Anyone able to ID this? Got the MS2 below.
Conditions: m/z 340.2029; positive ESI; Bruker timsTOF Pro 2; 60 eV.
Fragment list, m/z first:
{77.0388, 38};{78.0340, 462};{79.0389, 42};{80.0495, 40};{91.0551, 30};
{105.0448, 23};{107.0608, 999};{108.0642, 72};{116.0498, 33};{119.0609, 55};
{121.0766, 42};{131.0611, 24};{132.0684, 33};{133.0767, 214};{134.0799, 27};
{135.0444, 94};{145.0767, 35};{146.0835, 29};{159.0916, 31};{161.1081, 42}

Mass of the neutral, [M+H]+ basis: 340.2029 - 1.0073 = 339.1956 Da
29 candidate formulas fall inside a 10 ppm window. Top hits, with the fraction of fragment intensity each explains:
C17H26FN3O3 -0.6 ppm, 93%
C20H25N3O2 +2.8 ppm, 91%
C17H29N3O2S -7.1 ppm, 91%
C13H22FN9O +7.3 ppm, 89%
C15H23F2N7 -7.9 ppm, 89%
While C20H25N3O2 and C17H26FN3O3 explain an equal share of the peaks, the assignment goes to C20H25N3O2 (+2.8 ppm, RDBE 10).
Breaking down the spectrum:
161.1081 C10H13N2+, loss of C10H13NO2
135.0444 C8H7O2+, loss of C12H19N3
133.0767 C8H9N2+, loss of C12H17NO2
121.0766 C7H9N2+, loss of C13H17NO2
119.0609 C7H7N2+, loss of C13H19NO2
107.0608 C6H7N2+, loss of C14H19NO2
80.0495 C5H6N+, loss of C15H20N2O2
78.0340 C5H4N+, loss of C15H22N2O2
77.0388 C6H5+, loss of C14H21N3O2; phenyl
Structural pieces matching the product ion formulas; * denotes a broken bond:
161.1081 *C1CCN(c2ccccn2)CC1
135.0444 *C(=O)COc1ccc(*)cc1
80.0495 *c1ccccn1
78.0340 *c1ccccn1
Pretty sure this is N-methyl-2-(4-methylphenoxy)-N-[1-(pyridin-2-yl)piperidin-4-yl]acetamide, C20H25N3O2, SMILES Cc1ccc(OCC(=O)N(C)C2CCN(c3ccccn3)CC2)cc1.
Heads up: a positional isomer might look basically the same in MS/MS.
